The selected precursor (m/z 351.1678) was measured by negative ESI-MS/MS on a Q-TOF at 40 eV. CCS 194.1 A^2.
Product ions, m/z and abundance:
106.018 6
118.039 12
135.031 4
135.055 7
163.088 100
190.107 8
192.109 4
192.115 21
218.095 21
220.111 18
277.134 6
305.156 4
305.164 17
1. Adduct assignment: [M+HCOO]-
2. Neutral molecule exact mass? 306.1692
3. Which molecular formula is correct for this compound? C15H22N4O3
4. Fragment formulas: 305.164 C15H21N4O3-; 220.111 C11H14N3O2-; 218.095 C11H12N3O2-; 192.115 C10H14N3O-; 163.088 C9H11N2O-
5. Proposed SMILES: CCCNC(=O)C1CCCN(C(=O)c2ccc(=O)n(C)n2)C1
